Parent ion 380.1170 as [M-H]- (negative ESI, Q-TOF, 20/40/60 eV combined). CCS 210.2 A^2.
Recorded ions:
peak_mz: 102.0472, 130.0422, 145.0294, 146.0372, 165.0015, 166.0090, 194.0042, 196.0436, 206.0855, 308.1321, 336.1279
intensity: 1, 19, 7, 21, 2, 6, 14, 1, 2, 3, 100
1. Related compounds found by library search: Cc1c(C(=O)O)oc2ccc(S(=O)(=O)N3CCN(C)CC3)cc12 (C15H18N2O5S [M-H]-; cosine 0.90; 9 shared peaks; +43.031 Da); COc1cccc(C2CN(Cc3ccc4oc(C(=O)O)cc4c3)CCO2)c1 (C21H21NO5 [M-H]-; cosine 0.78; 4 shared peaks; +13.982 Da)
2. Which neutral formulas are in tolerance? C18H23NO6S (-0.9 ppm), C19H16FN5O3 (+1.5 ppm), C27H15N3 (-6.1 ppm), C17H16ClN9 (+6.7 ppm); 115 CHNOPSFCl formulas within 10 ppm
3. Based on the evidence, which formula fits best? C18H23NO6S
4. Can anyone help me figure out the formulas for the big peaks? 336.1279 C17H22NO4S-; 194.0042 C9H6O3S-; 166.0090 C8H6O2S-; 146.0372 C9H6O2-; 145.0294 C9H5O2-; 130.0422 C9H6O-
5. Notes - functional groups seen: carboxylic acid, methoxy, sulfonamide, benzene ring, furan
6. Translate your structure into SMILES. COC1CCC(N(C)S(=O)(=O)c2ccc3oc(C(=O)O)c(C)c3c2)CC1
